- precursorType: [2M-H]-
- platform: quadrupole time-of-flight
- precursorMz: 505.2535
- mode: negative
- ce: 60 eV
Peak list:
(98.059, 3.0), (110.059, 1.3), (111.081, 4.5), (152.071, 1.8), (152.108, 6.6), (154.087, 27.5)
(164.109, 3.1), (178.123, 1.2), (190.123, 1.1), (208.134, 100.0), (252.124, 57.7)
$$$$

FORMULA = C13H19NO4
RDBE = 5
GROUPS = carboxylic acid; amide; pyrrolidine
SMILES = O=C(O)C1CCN(C(=O)C23CCCC2OCC3)C1
